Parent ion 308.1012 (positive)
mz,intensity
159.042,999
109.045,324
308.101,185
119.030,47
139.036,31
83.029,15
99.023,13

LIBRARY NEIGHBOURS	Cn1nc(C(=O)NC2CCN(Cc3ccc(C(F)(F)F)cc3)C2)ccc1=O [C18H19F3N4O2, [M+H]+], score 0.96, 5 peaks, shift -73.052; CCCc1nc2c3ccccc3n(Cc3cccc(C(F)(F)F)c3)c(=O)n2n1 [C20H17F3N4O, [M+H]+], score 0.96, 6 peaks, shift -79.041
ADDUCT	[M+H]+
FORMULA	C15H12F3N3O
PRECURSOR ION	C15H13F3N3O+
GROUPS	nitrile, benzene ring, trifluoromethyl
SMILES	FC(F)(F)c1ccc(Cn2nc(C)c(C)c(C#N)c2=O)cc1
INSTRUMENT	Bruker timsTOF Pro 2
COLLISION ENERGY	stepped 20/40/60 eV
CCS	169.1
